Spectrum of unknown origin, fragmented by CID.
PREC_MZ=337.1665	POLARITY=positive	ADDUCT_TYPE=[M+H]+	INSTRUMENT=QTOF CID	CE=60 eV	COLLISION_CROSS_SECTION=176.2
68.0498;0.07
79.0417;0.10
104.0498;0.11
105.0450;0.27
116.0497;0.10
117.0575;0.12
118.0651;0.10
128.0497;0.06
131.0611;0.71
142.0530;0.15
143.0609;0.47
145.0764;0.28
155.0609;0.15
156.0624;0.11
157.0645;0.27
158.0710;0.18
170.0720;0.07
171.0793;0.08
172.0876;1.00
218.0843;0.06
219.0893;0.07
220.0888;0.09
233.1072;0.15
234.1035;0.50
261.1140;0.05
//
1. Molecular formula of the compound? C19H20N4O2
2. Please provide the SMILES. COC(=O)c1cc(NCc2cn(C)nc2-c2cccnc2)ccc1C
